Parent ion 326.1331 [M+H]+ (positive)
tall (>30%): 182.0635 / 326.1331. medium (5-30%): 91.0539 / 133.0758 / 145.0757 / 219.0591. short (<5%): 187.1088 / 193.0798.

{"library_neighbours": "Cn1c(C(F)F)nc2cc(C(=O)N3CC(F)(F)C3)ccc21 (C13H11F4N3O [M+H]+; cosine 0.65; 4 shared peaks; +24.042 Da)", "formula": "C18H19N3OS", "fragments": "182.0635 C9H12NOS+; 145.0757 C9H9N2+", "smiles": "c1cccc(-c2nccn2CCCNC(=O)Cc2cccs2)c1", "instrument": "Orbitrap ID-X", "collision_energy": "NCE 20%"}
